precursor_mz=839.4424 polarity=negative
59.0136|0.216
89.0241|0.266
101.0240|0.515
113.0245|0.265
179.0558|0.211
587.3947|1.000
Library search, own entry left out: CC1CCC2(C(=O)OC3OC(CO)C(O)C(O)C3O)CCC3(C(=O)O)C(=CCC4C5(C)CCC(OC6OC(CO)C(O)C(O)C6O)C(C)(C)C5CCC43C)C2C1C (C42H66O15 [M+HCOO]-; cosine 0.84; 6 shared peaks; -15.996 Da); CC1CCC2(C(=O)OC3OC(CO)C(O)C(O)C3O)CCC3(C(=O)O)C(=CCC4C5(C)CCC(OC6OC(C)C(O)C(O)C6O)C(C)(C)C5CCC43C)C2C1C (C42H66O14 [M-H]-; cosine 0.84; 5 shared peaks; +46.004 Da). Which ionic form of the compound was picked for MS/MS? [M+HCOO]-. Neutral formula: C42H66O14. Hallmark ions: 113.0245 = hexuronic-acid or hexose ring fragment, 59.0136 = acetate or sugar cross-ring ion. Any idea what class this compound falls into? Terpene glycosides. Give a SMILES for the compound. OC1C(CO)OC(OC(=O)C23CCC(C)(C)CC2C2=CCC4C5(C)CCC(OC6OC(C)C(O)C(O)C6O)C(C)(C)C5CCC4(C)C2(C(=O)O)CC3)C(O)C1O. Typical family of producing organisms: Rubiaceae. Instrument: Orbitrap ID-X. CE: 20% (normalized).
